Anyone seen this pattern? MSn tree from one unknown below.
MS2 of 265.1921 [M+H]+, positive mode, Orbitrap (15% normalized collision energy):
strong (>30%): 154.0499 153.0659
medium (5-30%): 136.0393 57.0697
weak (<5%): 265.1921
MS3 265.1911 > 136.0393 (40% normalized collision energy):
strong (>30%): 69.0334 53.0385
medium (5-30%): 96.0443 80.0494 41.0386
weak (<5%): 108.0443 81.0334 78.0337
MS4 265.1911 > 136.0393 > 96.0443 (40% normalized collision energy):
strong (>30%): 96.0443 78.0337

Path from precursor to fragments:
C15H25N2O2+ -(C8H19N)-> C7H6NO2+ -(C2O)-> C5H6NO+
1. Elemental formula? C15H24N2O2
2. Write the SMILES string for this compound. CC(C)(C)CC(C)(C)NC(=O)c1ncoc1C1CC1
